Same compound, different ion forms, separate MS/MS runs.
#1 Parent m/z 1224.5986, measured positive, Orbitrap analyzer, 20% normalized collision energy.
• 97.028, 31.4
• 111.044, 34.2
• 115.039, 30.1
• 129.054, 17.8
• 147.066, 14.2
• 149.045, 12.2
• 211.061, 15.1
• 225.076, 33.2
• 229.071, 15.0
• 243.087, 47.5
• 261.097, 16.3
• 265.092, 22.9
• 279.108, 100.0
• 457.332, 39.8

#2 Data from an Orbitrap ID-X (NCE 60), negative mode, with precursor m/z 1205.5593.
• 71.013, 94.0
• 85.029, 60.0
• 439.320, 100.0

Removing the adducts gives 1206.5648 from 1224.5986 as [M+NH4]+, 1206.5666 from 1205.5593 as [M-H]-.
What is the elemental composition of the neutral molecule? C57H90O27. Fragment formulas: from the [M-H]- precursor, 85.029 C4H5O2-, 71.013 C3H3O2-. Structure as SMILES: CC1OC(OC2C(OC(=O)C34CCC(C)(C)CC3C3=CCC5C6(C)CC(O)C(OC7OC(CO)C(O)C(O)C7OC7OCC(O)C(O)C7O)C(C)(C(=O)O)C6CCC5(C)C3(C)CC4)OCC(O)C2O)C(O)C(O)C1OC1OCC(O)C(O)C1O.
